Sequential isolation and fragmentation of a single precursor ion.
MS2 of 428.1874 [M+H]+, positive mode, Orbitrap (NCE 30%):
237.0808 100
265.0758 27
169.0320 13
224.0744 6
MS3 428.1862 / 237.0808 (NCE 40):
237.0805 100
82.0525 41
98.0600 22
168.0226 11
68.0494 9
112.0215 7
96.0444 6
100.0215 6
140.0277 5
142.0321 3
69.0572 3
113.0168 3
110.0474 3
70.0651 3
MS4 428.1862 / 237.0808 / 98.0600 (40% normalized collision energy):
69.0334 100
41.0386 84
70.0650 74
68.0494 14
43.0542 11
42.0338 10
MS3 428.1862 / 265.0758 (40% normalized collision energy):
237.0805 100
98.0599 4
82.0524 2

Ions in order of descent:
C20H26N7O2S+, minus C10H13N3O gives C10H13N4OS+, minus C5H5N3S gives C5H8NO+
{"formula": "C20H25N7O2S", "smiles": "O=C(C1CCCN1c1nnc(N2CCCC2=O)s1)N1CCN(c2ccccn2)CC1"}
